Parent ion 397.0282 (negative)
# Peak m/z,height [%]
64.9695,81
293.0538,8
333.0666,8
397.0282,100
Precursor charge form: [M-H]-. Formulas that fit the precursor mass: C12H14ClF3N6S2 (-1.8 ppm), C14H9ClF2N6O4 (+3.2 ppm), C17H13F3N2O2S2 (-4.0 ppm); 125 CHNOPSFCl formulas within 5 ppm. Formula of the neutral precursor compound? C17H13F3N2O2S2. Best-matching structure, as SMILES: O=S(=O)(NCc1ccnc(-c2ccsc2)c1)c1ccccc1C(F)(F)F. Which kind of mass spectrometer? Orbitrap ID-X. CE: NCE 20.
